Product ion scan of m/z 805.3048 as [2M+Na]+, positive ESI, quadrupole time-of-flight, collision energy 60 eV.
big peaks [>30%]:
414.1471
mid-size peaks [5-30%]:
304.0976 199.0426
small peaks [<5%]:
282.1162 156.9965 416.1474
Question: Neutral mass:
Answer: 391.1566
Question: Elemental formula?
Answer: C19H25N3O4S
Question: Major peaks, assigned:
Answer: 304.0976 C14H19NNaO3S+, 199.0426 C9H11O3S+
Question: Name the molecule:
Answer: N-[1-(5-cyclopropyl-1,2,4-oxadiazol-3-yl)cyclopentyl]-4-(propan-2-yloxy)benzene-1-sulfonamide
Question: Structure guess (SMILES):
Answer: c1(OC(C)C)ccc(S(=O)(=O)NC2(c3noc(C4CC4)n3)CCCC2)cc1
